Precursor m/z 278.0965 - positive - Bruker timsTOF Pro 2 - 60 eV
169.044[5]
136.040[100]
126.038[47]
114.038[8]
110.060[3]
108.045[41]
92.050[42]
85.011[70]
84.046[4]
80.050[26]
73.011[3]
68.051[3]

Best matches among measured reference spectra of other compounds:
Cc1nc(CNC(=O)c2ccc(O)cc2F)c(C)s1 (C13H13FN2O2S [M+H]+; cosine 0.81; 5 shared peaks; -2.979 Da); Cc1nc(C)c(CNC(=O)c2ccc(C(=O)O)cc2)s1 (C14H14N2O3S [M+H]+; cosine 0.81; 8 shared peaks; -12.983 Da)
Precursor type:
[M+H]+
Elemental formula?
C13H15N3O2S
What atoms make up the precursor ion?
C13H16N3O2S+
Which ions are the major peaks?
136.040 C7H6NO2+, 126.038 C6H8NS+, 92.050 C6H6N+
Proposed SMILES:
Cc1nc(C)c(CNC(=O)c2cncc(C)c2O)s1
